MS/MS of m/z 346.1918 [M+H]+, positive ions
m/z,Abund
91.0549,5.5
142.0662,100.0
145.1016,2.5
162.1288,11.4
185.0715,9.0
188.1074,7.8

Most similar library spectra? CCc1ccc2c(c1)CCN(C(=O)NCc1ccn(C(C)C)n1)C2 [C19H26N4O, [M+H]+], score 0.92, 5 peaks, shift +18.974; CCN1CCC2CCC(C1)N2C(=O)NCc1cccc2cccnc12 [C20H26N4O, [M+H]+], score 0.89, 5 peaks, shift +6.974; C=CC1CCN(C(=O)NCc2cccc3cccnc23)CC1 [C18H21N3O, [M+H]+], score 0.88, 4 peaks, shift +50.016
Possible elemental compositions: C22H23N3O (+1.2 ppm), C9H25F2N9OS (-7.4 ppm), C15H28N3O4P (+8.1 ppm), C19H27N3OS (-8.6 ppm); 36 CHNOPSFCl formulas within 10 ppm
Write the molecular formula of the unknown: C22H23N3O
Resolved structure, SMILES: O=C(NCc1cccc2cccnc12)N1CCCC1Cc1ccccc1
Which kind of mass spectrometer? Bruker timsTOF Pro 2
Collision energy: 40 eV
CCS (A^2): 177.3
